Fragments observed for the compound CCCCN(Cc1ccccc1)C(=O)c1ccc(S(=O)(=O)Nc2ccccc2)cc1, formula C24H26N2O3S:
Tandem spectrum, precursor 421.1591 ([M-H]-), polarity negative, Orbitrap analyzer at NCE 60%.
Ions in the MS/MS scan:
strong (>30%): 92.050 [C6H6N-] 167.074 223.087 237.103
medium (5-30%): 91.043 [C6H5N-] 168.082 [C12H10N-] 231.035 [C12H9NO2S-] 287.049 [C14H11N2O3S-]
